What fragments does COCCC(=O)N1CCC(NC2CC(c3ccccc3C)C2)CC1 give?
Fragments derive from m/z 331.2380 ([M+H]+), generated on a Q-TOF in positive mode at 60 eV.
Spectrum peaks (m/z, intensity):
# dominant, over 30%
91.055 [C7H7+]; 105.071 [C8H9+]; 115.055 [C9H7+]; 117.071 [C9H9+]; 129.071 [C10H9+]; 130.078 [C10H10+]
# intermediate, 5 to 30%
77.039 [C6H5+]; 79.055 [C6H7+]; 84.081 [C5H10N+]; 103.055 [C8H7+]; 127.055 [C10H7+]; 128.063 [C10H8+]; 143.086 [C11H11+]; 145.102 [C11H13+]
# minor, up to 5%
138.092 [C8H12NO+]
